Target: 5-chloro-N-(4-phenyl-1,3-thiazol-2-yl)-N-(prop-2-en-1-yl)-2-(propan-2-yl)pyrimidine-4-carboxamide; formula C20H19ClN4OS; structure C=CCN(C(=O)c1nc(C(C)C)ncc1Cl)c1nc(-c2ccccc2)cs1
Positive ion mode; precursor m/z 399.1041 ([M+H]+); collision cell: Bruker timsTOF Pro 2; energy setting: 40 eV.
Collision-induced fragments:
**MAJOR (>30%)** 203.028 [C10H7N2OS+]	243.059 [C13H11N2OS+]	323.097 [C17H15N4OS+]	155.038 [C7H8ClN2+]	363.128 [C20H19N4OS+]
**MODERATE (5-30%)** 112.991	157.053 [C7H10ClN2+]	295.102	330.071	202.020	321.081 [C17H13N4OS+]	335.133 [C19H19N4S+]	215.064 [C12H11N2S+]	304.068	142.079	147.027
CCS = 195.5
